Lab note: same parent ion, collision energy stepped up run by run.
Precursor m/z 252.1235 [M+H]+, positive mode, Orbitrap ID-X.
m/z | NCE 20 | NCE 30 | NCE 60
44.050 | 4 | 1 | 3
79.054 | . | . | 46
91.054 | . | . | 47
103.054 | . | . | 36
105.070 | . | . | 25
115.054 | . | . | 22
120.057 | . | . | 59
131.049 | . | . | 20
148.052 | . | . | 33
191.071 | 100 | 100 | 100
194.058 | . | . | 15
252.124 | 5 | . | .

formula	C13H17NO4
class	Benzene and substituted derivatives / Benzoic acids and derivatives
smiles	C=CCc1cc(OC)c(O)c(C(=O)NCCO)c1
name	Alibendol
